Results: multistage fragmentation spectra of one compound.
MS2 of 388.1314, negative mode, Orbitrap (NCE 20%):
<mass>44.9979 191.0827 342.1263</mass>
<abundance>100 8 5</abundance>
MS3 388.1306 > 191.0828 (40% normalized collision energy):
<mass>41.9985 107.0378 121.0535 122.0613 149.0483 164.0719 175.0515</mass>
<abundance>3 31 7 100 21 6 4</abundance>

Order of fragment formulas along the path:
C19H19FN3O5- -(C9H8FNO3)-> C10H11N2O2-
Adduct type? [M+HCOO]-
Q: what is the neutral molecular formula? C18H18FN3O3
Structure, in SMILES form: Cc1noc(C)c1-c1ccc(CNC(=O)NCc2ccc(F)cc2)o1
